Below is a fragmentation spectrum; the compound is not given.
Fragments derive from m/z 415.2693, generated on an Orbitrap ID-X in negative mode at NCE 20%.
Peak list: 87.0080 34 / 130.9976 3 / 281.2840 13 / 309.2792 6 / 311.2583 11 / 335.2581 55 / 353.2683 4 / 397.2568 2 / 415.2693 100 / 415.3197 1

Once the [M-H]- adduct is accounted for, M = 415.2693 + 1.0073 = 416.2766 Da.
22 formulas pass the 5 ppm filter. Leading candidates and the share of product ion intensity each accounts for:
C23H41FO3S +1.3 ppm, 98%
C22H40O7 -2.0 ppm, 100%
C21H38F2N4S -4.7 ppm, 91%
C16H38F2N6O2S +5.0 ppm, 90%
Fragment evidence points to C22H40O7; deviation -2.0 ppm, 3 rings plus double bonds.
Going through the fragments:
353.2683 C21H37O4-, loss of CH2O3
335.2581 C21H35O3-, loss of CH4O4
311.2583 C19H35O3-, loss of C3H4O4
309.2792 C20H37O2-, loss of C2H2O5
281.2840 C19H37O-, loss of C3H2O6
130.9976 C4H3O5-, loss of C18H36O2
87.0080 C3H3O3-, loss of C19H36O4
Fragment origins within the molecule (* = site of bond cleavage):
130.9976 *C(O)(CC(=O)O)C(=O)O
Natural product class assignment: Fatty acids > Fatty Acids and Conjugates
Everything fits Agaric acid, C22H40O7, SMILES CCCCCCCCCCCCCCCCC(C(=O)O)C(O)(CC(=O)O)C(=O)O.
